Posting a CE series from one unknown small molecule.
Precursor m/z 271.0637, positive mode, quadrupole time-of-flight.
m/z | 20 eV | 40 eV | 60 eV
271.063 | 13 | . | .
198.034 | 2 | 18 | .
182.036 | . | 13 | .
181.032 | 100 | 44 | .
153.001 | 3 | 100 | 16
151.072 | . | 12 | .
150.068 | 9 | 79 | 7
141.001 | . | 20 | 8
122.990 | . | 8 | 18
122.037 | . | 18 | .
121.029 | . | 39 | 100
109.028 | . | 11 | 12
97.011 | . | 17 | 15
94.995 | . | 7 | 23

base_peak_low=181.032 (C9H9O2S+); base_peak_high=121.029 (C7H5O2+)
Adduct	[M+H]+
Formula	C12H14O5S
Smiles	O=C(O)CCS(=O)c1ccc2c(c1)OCCCO2
